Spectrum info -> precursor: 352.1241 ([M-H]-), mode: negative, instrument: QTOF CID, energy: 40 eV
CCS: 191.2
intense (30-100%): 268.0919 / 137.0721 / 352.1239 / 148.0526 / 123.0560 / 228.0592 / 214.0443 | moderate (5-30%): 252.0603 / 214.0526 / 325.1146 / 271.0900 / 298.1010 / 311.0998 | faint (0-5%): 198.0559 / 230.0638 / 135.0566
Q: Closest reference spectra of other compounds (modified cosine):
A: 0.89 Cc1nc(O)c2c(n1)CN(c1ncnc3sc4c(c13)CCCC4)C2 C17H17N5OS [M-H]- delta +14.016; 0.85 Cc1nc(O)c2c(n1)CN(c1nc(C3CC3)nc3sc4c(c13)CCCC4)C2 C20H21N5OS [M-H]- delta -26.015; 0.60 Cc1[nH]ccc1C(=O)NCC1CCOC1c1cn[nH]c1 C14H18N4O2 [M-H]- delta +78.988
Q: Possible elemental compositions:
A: C12H24ClF4N3S (-0.5 ppm), C18H19N5OS (+1.0 ppm), C20H20ClN3O (+5.3 ppm), C13H25FN3O3PS (-6.9 ppm); 68 CHNOPSFCl formulas within 10 ppm
Q: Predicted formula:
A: C18H19N5OS
Q: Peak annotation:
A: 148.0526 C7H6N3O-, 137.0721 C7H9N2O-, 123.0560 C6H7N2O-
Q: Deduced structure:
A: Cc1nc(O)c2c(n1)CN(c1ncnc3sc4c(c13)CCC(C)C4)C2
